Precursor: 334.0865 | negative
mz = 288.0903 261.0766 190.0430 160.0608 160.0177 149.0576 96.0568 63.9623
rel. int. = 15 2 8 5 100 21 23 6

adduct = [M-H]-
candidate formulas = C15H17N3O4S (-0.6 ppm), C16H10FN7O (+2.1 ppm), C15H14F5NO2 (-2.1 ppm), C16H18FN3S2 (+3.5 ppm), C14H20Cl2FN3O (-8.9 ppm); 76 CHNOPSFCl formulas within 10 ppm
formula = C15H17N3O4S
fragments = 190.0430 C9H8N3S-, 160.0177 C4H6N3O2S-, 96.0568 C4H6N3-, 63.9623 O2S-
groups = carboxylic acid, sulfonamide, benzene ring, pyrazole
smiles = S(=O)(=O)(Nc1cnn(C)c1)c1cc(C(=O)O)cc2c1CCCC2
name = 4-[(1-methyl-1H-pyrazol-4-yl)sulfamoyl]-5,6,7,8-tetrahydronaphthalene-2-carboxylic acid
instrument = Bruker timsTOF Pro 2
collision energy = 40 eV
ccs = 182.4
